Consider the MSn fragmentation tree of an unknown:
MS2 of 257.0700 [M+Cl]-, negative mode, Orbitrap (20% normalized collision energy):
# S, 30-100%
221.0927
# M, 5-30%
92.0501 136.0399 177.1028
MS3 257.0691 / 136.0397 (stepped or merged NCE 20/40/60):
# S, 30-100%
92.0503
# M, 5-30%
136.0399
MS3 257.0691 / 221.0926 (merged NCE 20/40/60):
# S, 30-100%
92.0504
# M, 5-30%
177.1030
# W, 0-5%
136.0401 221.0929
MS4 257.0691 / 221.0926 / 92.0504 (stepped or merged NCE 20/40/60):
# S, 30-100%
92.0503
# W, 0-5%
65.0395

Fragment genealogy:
C11H14ClN2O3-, minus C4H8ClNO gives C7H6NO2-
C11H14ClN2O3-, minus ClH gives C11H13N2O3-, minus C5H7NO3 gives C6H6N-
Formula: C11H14N2O3
Smiles: CC(C)NC(=O)Nc1ccc(C(=O)O)cc1
